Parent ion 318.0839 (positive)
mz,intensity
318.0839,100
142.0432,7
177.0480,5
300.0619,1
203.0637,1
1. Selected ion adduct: [M+H]+
2. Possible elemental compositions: C14H15N5S2 (-0.8 ppm), C13H19NO4S2 (+3.4 ppm), C11H22ClFNO2PS (-4.8 ppm); 29 CHNOPSFCl formulas within 5 ppm
3. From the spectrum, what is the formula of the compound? C14H15N5S2
4. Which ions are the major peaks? 177.0480 C9H9N2S+, 142.0432 C5H8N3S+
5. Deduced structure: Cc1nnc(N2CCN(c3nsc4ccccc34)CC2)s1
6. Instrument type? Orbitrap ID-X
7. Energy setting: NCE 20%
